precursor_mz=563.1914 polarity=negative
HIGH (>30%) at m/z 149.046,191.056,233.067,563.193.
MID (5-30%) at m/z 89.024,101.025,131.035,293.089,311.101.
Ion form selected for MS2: [M+Cl]-
Neutral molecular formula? C25H36O12
Output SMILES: OCC=CC#CC#CC=CCCC(CCO)OC1OC(CO)C(O)C(O)C1OC1OCC(O)C(O)C1O
Name: Coreoside b
Instrument: Orbitrap ID-X
Which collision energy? 20% (normalized)
